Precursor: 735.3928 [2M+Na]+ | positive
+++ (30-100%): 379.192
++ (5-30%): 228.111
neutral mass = 356.2012
formula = C20H25FN4O
instrument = Bruker timsTOF Pro 2
collision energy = 60 eV
ccs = 271.9
